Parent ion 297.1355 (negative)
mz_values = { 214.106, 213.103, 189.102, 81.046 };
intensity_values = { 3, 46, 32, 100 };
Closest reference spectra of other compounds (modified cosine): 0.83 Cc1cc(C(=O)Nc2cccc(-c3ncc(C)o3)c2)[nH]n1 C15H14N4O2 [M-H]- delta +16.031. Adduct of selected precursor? [M-H]-. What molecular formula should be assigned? C16H18N4O2. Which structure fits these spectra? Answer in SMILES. c1c(C)n[nH]c1C(=O)Nc1cccc(C(=O)N2CCCC2)c1. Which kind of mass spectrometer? Bruker timsTOF Pro 2. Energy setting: 40 eV. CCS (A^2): 179.8.
